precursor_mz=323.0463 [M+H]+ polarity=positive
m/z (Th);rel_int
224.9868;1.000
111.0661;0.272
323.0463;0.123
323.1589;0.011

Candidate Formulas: C14H12Cl2N4O (+0.6 ppm), C9H9ClF2N6O3 (-0.8 ppm), C20H6F4 (-4.8 ppm), C13H16Cl2O5 (+4.8 ppm); 53 CHNOPSFCl formulas within 5 ppm
Formula: C14H12Cl2N4O
Groups: benzene ring, furan, aryl chloride
Smiles: Cc1nc(NCc2ccc(-c3cc(Cl)cc(Cl)c3)o2)n[nH]1
Instrument: Orbitrap ID-X
Collision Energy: NCE 15%
